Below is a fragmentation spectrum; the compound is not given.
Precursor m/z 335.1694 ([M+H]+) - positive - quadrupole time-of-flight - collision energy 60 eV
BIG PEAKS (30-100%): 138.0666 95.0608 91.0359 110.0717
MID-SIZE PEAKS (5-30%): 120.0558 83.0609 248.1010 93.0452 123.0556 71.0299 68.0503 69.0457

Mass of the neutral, [M+H]+ basis: 335.1694 - 1.0073 = 334.1621 Da
Elemental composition C14H21F3N4O2 (+1.4 ppm, RDBE 5), picked from 38 formulas within 10 ppm.
The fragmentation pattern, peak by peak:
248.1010 C10H13F3N3O+, loss of C4H9NO
138.0666 C6H8N3O+, loss of C8H14F3NO
123.0556 C6H7N2O+, loss of C8H15F3N2O
120.0558 C6H6N3+, loss of C8H16F3NO2
110.0717 C5H8N3+, loss of C9H14F3NO2
95.0608 C5H7N2+, loss of C9H15F3N2O2
93.0452 C5H5N2+, loss of C9H17F3N2O2
91.0359 C4H5F2+, loss of C10H17FN4O2
83.0609 C4H7N2+, loss of C10H15F3N2O2
What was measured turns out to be Cn1cc(CN2CCC(O)C2)c(C(=O)NC(C)(C)C(F)(F)F)n1, i.e. C14H21F3N4O2.
Positional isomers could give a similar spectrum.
